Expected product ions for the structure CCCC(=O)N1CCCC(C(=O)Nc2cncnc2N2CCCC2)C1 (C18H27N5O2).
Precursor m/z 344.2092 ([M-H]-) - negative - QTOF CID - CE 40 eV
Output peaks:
peak_list:
- [163.0997, 39, "C8H11N4-"]
- [192.0753, 125]
- [228.1290, 35]
- [230.1199, 59]
- [274.1675, 1000, "C14H20N5O-"]
